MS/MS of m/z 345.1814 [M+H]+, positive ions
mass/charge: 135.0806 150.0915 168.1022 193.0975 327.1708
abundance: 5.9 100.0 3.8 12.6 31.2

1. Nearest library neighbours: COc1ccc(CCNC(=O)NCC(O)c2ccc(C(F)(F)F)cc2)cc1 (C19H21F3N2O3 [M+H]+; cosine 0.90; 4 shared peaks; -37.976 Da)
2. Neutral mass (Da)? 344.1736
3. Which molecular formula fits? C19H24N2O4
4. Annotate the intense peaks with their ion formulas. 327.1708 C19H23N2O3+, 193.0975 C10H13N2O2+, 168.1022 C9H14NO2+, 150.0915 C9H12NO+, 135.0806 C9H11O+
5. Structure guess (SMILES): COc1cccc(C(O)CNC(=O)NC(C)c2cccc(OC)c2)c1
6. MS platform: Orbitrap ID-X
7. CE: NCE 15%
